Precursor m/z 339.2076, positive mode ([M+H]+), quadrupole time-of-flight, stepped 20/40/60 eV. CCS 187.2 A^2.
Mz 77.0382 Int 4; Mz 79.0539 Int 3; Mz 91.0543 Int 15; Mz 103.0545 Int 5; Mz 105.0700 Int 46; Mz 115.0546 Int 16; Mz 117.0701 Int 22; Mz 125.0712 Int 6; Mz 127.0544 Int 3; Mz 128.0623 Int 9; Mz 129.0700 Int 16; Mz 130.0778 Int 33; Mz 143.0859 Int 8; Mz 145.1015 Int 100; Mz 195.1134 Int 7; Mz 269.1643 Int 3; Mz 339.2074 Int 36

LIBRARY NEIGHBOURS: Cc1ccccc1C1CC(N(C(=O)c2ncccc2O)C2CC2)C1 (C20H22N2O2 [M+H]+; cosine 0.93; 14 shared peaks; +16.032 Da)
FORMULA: C21H26N2O2
FRAGMENTS: 145.1015 C11H13+; 130.0778 C10H10+; 129.0700 C10H9+; 128.0623 C10H8+; 117.0701 C9H9+; 115.0546 C9H7+; 105.0700 C8H9+; 91.0543 C7H7+
SMILES: Cc1ccccc1C1CC(NCc2ccnc(OC3CCOC3)c2)C1
NAME: 3-(2-methylphenyl)-N-{[2-(oxolan-3-yloxy)pyridin-4-yl]methyl}cyclobutan-1-amine
